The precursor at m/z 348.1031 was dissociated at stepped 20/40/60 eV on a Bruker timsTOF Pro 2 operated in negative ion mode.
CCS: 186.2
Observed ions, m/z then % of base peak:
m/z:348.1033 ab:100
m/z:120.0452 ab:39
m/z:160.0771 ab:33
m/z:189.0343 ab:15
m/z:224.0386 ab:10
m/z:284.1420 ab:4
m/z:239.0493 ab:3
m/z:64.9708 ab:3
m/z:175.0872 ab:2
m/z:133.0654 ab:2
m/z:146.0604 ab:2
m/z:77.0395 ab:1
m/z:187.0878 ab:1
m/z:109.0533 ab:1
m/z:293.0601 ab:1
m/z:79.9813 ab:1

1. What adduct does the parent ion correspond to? [M-H]-
2. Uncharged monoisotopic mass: 349.1096
3. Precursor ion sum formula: C16H18N3O4S-
4. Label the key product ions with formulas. 239.0493 C10H11N2O3S-; 224.0386 C10H10NO3S-; 189.0343 C6H9N2O3S-; 160.0771 C10H10NO-; 120.0452 C7H6NO-
5. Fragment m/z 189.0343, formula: C6H9N2O3S-
6. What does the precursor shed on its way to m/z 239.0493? C6H7NO
7. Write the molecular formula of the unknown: C16H19N3O4S
8. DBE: 9
9. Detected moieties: amide, sulfonamide, benzene ring
10. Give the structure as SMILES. CCc1cc(CNS(=O)(=O)C2CN(C(=O)c3ccccc3)C2)on1
